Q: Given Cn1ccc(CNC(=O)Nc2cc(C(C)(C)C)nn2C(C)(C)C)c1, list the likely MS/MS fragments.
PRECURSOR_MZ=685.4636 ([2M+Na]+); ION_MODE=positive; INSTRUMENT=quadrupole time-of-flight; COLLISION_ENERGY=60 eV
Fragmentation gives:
{94.065, 70} {133.075, 40} {188.082, 97} {218.082, 63} {298.164, 999}
